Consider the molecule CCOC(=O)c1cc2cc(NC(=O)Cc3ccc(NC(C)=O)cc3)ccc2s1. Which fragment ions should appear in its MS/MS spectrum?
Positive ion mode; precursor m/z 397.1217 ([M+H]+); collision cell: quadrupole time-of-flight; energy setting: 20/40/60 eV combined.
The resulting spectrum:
351.0801 100 <C19H15N2O3S+> | 106.0659 80 <C7H8N+> | 355.1113 31 <C19H19N2O3S+> | 150.0377 19 <C8H8NS+> | 149.0299 15 <C8H7NS+> | 397.1225 13 <C21H21N2O4S+> | 148.0767 13 <C9H10NO+> | 148.0226 10 <C8H6NS+>
Collision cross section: 188.6
